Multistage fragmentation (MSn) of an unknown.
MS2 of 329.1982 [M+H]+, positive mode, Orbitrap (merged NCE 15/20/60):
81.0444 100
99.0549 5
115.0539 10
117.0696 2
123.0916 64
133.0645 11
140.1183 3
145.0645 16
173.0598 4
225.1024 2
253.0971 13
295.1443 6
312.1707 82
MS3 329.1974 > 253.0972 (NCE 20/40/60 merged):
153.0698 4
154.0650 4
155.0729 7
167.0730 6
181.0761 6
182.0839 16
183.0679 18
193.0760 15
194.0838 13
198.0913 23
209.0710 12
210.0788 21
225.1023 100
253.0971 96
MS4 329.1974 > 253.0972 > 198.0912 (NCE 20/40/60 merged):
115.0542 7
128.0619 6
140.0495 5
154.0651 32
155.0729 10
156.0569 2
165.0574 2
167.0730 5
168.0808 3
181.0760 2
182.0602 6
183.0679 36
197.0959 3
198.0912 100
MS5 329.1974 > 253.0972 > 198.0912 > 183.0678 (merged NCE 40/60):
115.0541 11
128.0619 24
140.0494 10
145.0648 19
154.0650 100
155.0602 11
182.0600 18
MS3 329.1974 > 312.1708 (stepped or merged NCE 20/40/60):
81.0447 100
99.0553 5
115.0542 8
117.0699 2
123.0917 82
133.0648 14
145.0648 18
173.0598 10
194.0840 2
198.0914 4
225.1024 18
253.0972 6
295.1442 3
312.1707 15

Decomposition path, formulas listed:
C18H25N4O2+ -(C3H12N2)-> C15H13N2O2+ -(C2HNO)-> C13H12NO+ -(CH3)-> C12H9NO+
C18H25N4O2+ -(H3N)-> C18H22N3O2+
What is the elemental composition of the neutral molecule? C18H24N4O2
Identify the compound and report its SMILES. n1c(CNC(=O)C2(N)CCc3c(OC)cccc32)ccn1C(C)C
